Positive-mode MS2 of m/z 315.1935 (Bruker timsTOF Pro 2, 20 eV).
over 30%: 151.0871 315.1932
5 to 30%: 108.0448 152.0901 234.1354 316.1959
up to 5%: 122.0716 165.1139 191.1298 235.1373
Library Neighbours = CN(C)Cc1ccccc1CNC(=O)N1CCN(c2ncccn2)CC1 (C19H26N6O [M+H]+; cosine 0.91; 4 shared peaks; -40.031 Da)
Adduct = [M+H]+
Formula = C16H22N6O
Rdbe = 9
Smiles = Cn1cccc1C(=O)NCCN1CCN(c2ncccn2)CC1
